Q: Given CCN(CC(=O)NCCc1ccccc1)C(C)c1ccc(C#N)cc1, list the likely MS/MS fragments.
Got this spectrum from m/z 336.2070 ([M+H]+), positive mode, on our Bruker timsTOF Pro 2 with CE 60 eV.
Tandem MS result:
high at m/z 77.0387 [C6H5+], 103.0549 [C8H7+], 105.0705 [C8H9+], 130.0657 [C9H8N+].
mid at m/z 79.0539 [C6H7+], 128.0498 [C9H6N+].
low at m/z 121.0288.
CCS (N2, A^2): 185.5
